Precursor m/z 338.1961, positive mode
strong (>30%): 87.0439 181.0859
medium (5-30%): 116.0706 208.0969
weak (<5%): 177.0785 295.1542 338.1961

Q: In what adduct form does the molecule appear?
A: [M+H]+
Q: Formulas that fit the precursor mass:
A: C18H27NO5 (-0.3 ppm), C14H23F4N5 (-0.4 ppm), C13H28ClN5O3 (+2.2 ppm), C19H28FNOS (+3.7 ppm); 12 CHNOPSFCl formulas within 5 ppm
Q: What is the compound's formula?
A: C18H27NO5
Q: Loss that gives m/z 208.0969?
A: C7H14O2
Q: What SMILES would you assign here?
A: c1(OC)c(OC)cc(C2NCCC3(OCCO3)C2(C)C)cc1OC
Q: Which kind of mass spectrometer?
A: Orbitrap ID-X
Q: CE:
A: NCE 30%
